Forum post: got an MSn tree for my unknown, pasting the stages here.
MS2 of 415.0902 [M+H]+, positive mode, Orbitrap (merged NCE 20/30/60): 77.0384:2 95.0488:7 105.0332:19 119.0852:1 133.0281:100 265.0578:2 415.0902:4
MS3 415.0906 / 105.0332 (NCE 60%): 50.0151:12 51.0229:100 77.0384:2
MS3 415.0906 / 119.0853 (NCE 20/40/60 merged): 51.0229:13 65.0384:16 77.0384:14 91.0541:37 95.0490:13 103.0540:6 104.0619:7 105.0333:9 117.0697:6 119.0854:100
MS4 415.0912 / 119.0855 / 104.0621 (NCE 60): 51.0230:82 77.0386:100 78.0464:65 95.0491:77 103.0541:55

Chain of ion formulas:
C21H14F3N2O4+, minus C14H9F3N2O3 gives C7H5O+
{"formula": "C21H13F3N2O4", "smiles": "O=C1OC(OC(=O)c2cccnc2Nc2cccc(C(F)(F)F)c2)c2ccccc21", "name": "Talniflumate"}
